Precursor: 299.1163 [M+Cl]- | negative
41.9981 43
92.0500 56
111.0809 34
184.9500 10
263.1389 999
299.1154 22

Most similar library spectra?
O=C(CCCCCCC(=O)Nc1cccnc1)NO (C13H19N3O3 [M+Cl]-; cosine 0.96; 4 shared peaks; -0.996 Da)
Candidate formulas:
C9H21ClN6O (+1.4 ppm), C14H20N2O3 (-1.9 ppm), C8H21N6O2P (+2.0 ppm), C7H20N8OS (-4.5 ppm), C14H23ClF2 (+4.8 ppm); 7 CHNOPSFCl formulas within 5 ppm
Which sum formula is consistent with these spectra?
C14H20N2O3
Diagnostic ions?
41.9981 = cyanate
To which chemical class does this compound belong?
Benzenoids / Benzene and substituted derivatives
NPClassifier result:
Amino acids and Peptides; Small peptides
Assigned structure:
O=C(CCCCCCC(=O)Nc1ccccc1)NO
What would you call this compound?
Vorinostat
MS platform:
Orbitrap ID-X
Which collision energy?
NCE 15/20/60 merged
